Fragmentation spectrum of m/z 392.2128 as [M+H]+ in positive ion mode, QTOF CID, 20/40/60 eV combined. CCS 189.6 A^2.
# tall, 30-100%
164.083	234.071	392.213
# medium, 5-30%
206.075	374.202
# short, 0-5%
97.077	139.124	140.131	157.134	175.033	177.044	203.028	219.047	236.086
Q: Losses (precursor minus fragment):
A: H2O (water) to 374.202
Q: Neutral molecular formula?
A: C19H29N5O2S
Q: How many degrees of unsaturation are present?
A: 8
Q: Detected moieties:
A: alcohol, tertiary amine, piperazine, thiazole
Q: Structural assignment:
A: c1(=O)c(-c2nc(CN3CCN(CC(C)(C)O)CC3)cs2)c(C)c(C)nn1C
